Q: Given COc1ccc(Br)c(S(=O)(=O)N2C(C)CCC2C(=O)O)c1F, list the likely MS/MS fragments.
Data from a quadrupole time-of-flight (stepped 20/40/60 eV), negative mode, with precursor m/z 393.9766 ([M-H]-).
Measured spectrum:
78.9196 100
142.8816 9
202.9498 2
266.9137 39
266.9201 5
393.9768 41
